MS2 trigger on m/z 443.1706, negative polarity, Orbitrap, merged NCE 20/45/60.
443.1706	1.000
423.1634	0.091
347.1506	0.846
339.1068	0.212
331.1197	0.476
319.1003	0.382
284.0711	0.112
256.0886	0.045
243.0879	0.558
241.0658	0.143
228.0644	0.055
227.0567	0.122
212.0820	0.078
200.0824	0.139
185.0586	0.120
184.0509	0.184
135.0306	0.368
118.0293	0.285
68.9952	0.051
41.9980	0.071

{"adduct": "[M-H]-", "neutral_mass": "444.1773", "candidate_formulas": "C23H23F3N4O2 (+1.3 ppm), C17H34ClN2O7P (-3.0 ppm), C24H32Cl2F2O (-4.4 ppm); 102 CHNOPSFCl formulas within 5 ppm", "formula": "C23H23F3N4O2", "precursor_ion": "C23H22F3N4O2-", "fragments": "423.1634 C23H21F2N4O2-, 347.1506 C20H19N4O2-, 331.1197 C19H15N4O2-, 243.0879 C12H11N4O2-, 200.0824 C11H10N3O-, 185.0586 C10H8F3-, 135.0306 C5H3N4O-, 118.0293 C7H4NO-", "smiles": "COc1ccc(C2CC(C(F)(F)F)n3ncc(C(=O)NCCc4ccccc4)c3N2)cc1"}
